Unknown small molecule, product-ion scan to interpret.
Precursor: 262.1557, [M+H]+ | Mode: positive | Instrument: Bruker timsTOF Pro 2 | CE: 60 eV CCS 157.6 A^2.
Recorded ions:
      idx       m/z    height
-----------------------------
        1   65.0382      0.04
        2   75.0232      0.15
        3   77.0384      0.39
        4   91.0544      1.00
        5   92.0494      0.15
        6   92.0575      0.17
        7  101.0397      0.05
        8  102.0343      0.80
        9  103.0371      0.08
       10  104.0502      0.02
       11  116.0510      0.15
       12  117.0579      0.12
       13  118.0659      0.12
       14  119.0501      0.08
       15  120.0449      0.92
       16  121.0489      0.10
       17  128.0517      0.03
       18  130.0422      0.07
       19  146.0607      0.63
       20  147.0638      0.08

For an [M+H]+ ion, the uncharged species has mass 262.1557 - 1.0073 = 261.1484 Da.
My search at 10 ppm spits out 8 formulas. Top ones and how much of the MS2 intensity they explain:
C14H19N3O2 +2.7 ppm, 96%
C9H20ClN7 +5.9 ppm, 34%
C7H16FN9O +8.6 ppm, 60%
C14H19N3O2 was retained as the molecular formula: +2.7 ppm, RDBE 7, best fragment agreement.
With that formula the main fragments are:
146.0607 C9H8NO+, loss of C5H12N2O
120.0449 C7H6NO+, loss of C7H14N2O
117.0579 C8H7N+, loss of C6H13N2O2
116.0510 C8H6N+, loss of C6H14N2O2
102.0343 C7H4N+, loss of C7H16N2O2
92.0494 C6H6N+, loss of C8H14N2O2
91.0544 C7H7+, loss of C7H13N3O2
77.0384 C6H5+, loss of C8H15N3O2; phenyl
75.0232 C6H3+, loss of C8H17N3O2
Annotation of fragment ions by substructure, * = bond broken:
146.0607 *CCOc1ccccc1C#N
120.0449 *Oc1ccccc1C#N
102.0343 *c1ccccc1C#N
77.0384 *c1ccccc1*
So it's CC(C)N(CCOc1ccccc1C#N)CC(N)=O, which fits C14H19N3O2.
